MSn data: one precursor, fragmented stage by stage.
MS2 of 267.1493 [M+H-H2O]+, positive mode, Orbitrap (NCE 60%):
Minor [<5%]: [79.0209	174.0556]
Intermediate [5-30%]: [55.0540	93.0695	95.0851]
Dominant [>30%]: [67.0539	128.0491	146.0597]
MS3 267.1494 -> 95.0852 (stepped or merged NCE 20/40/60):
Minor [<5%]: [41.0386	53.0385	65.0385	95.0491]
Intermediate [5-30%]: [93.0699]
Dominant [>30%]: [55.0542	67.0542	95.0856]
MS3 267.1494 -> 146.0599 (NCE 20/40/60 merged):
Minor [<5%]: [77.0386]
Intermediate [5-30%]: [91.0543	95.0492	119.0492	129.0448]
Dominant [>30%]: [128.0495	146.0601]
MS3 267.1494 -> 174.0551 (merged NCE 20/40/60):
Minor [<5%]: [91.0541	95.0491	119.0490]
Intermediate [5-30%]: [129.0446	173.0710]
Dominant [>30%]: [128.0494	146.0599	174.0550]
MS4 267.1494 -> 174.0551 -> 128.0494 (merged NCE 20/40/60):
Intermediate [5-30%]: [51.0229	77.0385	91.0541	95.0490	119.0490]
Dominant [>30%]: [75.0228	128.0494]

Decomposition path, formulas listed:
C17H19N2O+ -(C10H8N2O)-> C7H11+
{"formula": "C17H20N2O2", "smiles": "O=C(NCC1(O)CCCCC1)c1ccc2ccccc2n1"}
